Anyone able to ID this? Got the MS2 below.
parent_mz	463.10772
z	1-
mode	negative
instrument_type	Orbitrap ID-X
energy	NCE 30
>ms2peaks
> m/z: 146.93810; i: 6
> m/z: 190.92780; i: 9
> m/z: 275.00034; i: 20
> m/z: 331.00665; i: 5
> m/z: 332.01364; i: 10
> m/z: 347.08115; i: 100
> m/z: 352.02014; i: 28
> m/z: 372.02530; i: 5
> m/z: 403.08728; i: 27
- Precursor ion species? [M-H]-
- Formula: C18H18ClF5N6O
- Compound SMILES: CNCCCOc1cc(F)c(-c2c(Cl)nc3ncnn3c2NC(C)C(F)(F)F)c(F)c1
- Molecule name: Cevipabulin
